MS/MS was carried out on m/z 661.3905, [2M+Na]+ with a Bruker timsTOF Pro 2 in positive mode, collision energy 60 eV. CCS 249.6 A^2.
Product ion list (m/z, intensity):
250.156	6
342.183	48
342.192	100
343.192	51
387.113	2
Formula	C16H25N5O2
Smiles	CC(=O)Nc1c[nH]nc1C1CCCN(CC(=O)N(C)C2CC2)C1
